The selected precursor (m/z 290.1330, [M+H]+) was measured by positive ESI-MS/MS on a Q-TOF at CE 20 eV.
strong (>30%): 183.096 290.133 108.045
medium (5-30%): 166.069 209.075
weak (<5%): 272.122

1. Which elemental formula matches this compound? C15H19N3OS
2. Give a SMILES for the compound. Cc1nc2c(s1)CCCC2CNC(=O)c1cc[nH]c1C
3. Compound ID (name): 2-methyl-N-[(2-methyl-4,5,6,7-tetrahydro-1,3-benzothiazol-4-yl)methyl]-1H-pyrrole-3-carboxamide
